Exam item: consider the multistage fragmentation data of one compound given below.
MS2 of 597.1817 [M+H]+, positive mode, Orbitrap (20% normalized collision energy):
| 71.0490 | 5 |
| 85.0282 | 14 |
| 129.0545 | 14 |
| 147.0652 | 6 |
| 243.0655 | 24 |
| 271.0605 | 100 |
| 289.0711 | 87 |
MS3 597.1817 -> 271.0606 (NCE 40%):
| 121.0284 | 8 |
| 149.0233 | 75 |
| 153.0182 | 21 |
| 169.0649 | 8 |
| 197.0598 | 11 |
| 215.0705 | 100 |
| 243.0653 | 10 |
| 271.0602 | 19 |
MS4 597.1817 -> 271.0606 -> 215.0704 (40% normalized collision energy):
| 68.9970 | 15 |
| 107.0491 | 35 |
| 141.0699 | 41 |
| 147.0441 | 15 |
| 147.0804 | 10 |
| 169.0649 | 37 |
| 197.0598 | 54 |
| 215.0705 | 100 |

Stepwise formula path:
C27H33O15+ -(C12H22O10)-> C15H11O5+ -(C2O2)-> C13H11O3+
1. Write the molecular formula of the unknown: C27H32O15
2. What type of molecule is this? Flavonoid glycosides
3. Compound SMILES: CC1OC(OCC2OC(Oc3cc(O)cc4c3C(=O)C(O)(Cc3ccc(O)cc3)O4)C(O)C(O)C2O)C(O)C(O)C1O
